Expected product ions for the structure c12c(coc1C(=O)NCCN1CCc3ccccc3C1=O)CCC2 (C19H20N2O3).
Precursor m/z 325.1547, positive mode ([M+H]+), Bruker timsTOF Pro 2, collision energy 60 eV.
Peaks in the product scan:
BIG PEAKS, above 30% of base peak	77.0392	103.0547	128.0516	130.0656	131.0495	135.0444	146.0604	174.0916
Ion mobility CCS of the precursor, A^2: 179.8
